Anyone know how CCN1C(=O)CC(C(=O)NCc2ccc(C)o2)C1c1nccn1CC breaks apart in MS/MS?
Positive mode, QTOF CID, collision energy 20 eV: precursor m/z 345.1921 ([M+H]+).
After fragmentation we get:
peak_mz: 95.050 97.077 152.119 163.087 206.093 208.145 234.124 249.124 251.151 263.151 300.135 345.193
RA: 66 10 8 6 10 18 14 4 55 9 3 100
CCS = 188.2
